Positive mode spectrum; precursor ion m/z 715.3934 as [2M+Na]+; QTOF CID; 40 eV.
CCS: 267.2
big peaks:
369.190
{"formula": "C18H26N4O3", "fragments": "369.190 C18H26N4NaO3+"}
